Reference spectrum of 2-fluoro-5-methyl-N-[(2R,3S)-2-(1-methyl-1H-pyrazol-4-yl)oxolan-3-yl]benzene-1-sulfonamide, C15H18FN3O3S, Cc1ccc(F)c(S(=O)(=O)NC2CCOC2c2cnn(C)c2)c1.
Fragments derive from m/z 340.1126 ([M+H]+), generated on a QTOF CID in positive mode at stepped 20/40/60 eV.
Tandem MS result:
mz[340.1132]=96
mz[310.1026]=16
mz[258.0599]=88
mz[173.0073]=11
mz[167.1056]=100
mz[166.0985]=8
mz[157.0124]=33
mz[151.0872]=14
mz[136.0874]=41
mz[121.0763]=9
mz[120.0650]=9
mz[119.0606]=10
mz[111.0560]=15
mz[109.0767]=8
mz[109.0451]=50
mz[107.0611]=13
mz[95.0609]=22
mz[84.0448]=59
mz[83.0611]=12
mz[83.0294]=12
